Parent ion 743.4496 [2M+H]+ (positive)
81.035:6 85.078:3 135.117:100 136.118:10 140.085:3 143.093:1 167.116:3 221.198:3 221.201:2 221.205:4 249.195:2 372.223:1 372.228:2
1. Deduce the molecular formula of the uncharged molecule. C21H29N3O3
2. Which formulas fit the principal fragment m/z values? 135.117 C10H15+; 81.035 C5H5O+
3. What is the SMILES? O=C(NCc1ccco1)N1CCN(C(=O)C23CC4CC(CC(C4)C2)C3)CC1
4. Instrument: Bruker timsTOF Pro 2
5. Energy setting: 60 eV
6. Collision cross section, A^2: 275.1
